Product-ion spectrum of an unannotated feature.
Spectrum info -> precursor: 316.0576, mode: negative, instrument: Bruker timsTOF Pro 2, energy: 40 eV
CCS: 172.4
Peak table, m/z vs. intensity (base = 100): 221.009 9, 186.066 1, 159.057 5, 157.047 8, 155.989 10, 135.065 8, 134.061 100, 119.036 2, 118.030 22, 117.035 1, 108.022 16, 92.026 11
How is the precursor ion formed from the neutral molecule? [M-H]-. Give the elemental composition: C12H13F2N3O3S. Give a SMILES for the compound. c1cc(S(=O)(=O)Nc2cnn(C)c2)ccc1OCC(F)F. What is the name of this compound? 4-(2,2-difluoroethoxy)-N-(1-methyl-1H-pyrazol-4-yl)benzene-1-sulfonamide.
